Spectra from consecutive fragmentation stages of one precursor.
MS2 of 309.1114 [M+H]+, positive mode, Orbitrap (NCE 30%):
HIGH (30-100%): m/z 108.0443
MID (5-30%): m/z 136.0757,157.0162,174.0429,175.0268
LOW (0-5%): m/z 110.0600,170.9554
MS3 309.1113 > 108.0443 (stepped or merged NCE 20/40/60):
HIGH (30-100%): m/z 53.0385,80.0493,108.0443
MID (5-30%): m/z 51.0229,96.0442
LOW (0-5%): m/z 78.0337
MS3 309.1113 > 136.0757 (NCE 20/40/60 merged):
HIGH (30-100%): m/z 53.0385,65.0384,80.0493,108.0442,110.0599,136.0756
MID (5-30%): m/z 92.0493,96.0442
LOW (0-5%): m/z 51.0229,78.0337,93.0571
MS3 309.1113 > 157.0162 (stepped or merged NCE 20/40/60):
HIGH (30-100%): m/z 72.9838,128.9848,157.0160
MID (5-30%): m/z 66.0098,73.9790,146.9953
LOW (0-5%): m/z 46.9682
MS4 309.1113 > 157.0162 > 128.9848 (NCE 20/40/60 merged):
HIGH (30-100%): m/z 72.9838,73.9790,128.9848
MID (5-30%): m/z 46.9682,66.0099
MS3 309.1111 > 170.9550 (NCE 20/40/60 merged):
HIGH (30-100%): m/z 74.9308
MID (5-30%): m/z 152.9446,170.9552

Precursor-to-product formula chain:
C14H18ClN4O2+ -(C8H12ClN3O)-> C6H6NO+
C14H18ClN4O2+ -(C6H8ClN3O)-> C8H10NO+
C14H18ClN4O2+ -(C8H12N2O)-> C6H6ClN2O+ -(C2H4)-> C4H2ClN2O+
1. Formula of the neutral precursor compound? C14H17ClN4O2
2. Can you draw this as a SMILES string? CCOc1ncccc1CNC(=O)c1nn(CC)cc1Cl
3. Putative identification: 4-CHLORO-N-[(2-ETHOXYPYRIDIN-3-YL)METHYL]-1-ETHYL-1H-PYRAZOLE-3-CARBOXAMIDE
